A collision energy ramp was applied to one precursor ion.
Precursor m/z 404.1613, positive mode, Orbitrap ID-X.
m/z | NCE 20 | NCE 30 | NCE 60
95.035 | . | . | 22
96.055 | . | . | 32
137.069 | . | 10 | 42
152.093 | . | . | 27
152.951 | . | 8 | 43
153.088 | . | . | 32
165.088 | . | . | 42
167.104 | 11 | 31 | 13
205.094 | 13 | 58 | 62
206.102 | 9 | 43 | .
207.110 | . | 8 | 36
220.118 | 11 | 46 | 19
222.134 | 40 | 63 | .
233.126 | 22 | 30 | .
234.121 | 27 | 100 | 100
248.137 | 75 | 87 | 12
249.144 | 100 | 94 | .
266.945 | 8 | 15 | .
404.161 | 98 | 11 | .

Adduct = [M+H]+
Formula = C16H21N9O2S
Smiles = c1cc(C)ccc1S(=O)(=O)N(c1nc(N(C)C)nc(N(C)C)n1)n1cnnc1
